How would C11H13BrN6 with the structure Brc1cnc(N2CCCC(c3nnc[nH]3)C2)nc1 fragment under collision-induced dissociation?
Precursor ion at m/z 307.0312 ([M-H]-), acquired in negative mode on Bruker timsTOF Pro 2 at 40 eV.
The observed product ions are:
strong (>30%): 307.033 78.920 171.951 122.072 81.033
medium (5-30%): 107.049 149.083 134.071 94.041 120.056
weak (<5%): 227.105 185.967
